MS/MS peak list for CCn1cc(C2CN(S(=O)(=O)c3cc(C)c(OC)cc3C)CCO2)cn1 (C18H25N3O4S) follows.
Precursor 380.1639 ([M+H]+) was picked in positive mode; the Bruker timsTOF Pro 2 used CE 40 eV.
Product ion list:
strong (>30%): 135.082 [C9H11O+] 150.103 [C8H12N3+] 181.122
medium (5-30%): 105.070 [C8H9+] 109.077 [C6H9N2+] 123.092 [C7H11N2+] 125.072 [C6H9N2O+] 151.076 164.119 [C9H14N3+] 199.043 [C9H11O3S+]
weak (<5%): 91.055 [C7H7+] 95.061 [C5H7N2+] 97.077 [C5H9N2+] 103.055 [C8H7+] 107.061 [C6H7N2+] 119.061 [C7H7N2+] 120.057 [C6H6N3+] 121.077 [C7H9N2+] 163.087 [C9H11N2O+] 180.114 [C9H14N3O+]
